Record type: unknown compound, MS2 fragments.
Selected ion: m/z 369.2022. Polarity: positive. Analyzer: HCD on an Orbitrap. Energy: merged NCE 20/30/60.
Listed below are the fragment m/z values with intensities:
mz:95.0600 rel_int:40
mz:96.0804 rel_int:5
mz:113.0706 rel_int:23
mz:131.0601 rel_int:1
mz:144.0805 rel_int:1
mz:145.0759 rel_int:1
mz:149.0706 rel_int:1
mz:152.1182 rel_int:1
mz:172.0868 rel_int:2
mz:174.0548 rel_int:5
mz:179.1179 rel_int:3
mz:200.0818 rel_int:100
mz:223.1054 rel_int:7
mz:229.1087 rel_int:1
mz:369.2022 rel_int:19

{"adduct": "[M+H]+", "formula": "C19H24N6O2", "smiles": "Cc1cc(C)n(-c2ccc(C(=O)N3CCC(N4CCNC4=O)CC3)cn2)n1"}
